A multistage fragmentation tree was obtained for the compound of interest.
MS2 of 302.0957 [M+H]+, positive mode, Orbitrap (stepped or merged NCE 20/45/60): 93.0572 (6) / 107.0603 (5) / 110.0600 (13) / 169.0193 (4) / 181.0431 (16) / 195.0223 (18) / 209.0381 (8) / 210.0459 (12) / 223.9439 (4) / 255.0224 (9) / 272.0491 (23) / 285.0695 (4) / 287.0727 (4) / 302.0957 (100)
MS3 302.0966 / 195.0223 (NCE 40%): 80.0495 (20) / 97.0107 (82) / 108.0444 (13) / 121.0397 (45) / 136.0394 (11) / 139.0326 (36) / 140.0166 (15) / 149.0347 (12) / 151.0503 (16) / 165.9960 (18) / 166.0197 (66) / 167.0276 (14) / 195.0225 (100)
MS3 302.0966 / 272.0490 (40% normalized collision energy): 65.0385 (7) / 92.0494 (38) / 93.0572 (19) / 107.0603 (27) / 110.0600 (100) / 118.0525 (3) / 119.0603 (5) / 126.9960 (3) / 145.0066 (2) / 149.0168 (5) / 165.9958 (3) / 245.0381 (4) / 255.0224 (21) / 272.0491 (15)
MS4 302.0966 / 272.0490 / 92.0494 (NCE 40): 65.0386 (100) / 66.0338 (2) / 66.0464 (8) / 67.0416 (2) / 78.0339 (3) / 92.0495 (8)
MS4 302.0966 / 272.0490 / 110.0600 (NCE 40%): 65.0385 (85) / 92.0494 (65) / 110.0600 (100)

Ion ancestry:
C15H16N3O2S+, minus C7H9N gives C8H7N2O2S+
C15H16N3O2S+, minus C2H6 gives C13H10N3O2S+, minus C7H4N2O2S gives C6H6N+
FORMULA	C15H15N3O2S
SMILES	COc1ccc(OC)c2sc(NCc3ccccn3)nc12
NAME	4,7-dimethoxy-N-(pyridin-2-ylmethyl)benzo[d]thiazol-2-amine
